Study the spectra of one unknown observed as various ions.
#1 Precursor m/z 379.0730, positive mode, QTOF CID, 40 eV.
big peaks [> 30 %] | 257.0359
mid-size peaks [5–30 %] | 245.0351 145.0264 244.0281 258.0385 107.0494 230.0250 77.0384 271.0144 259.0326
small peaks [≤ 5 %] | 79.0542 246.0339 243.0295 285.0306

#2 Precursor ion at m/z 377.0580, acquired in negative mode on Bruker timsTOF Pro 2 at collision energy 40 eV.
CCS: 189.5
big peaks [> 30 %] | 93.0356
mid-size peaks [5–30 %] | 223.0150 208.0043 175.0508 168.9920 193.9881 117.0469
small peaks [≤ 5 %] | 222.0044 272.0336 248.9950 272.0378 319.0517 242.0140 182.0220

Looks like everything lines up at 378.0657 from 379.0730 as [M+H]+, 378.0653 from 377.0580 as [M-H]- neutral.
- Give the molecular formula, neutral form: C18H13F3N2O2S
- Interpreted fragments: from the [M+H]+ precursor, 257.0359 C11H8F3N2S+; 245.0351 C10H8F3N2S+; 244.0281 C10H7F3N2S+; 145.0264 C7H4F3+; 107.0494 C7H7O+
- Can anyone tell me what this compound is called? 2-phenoxy-N-{5-[(2,3,4-trifluorophenyl)methyl]-1,3-thiazol-2-yl}acetamide
- What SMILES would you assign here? c1cc(Cc2cnc(NC(=O)COc3ccccc3)s2)c(F)c(F)c1F
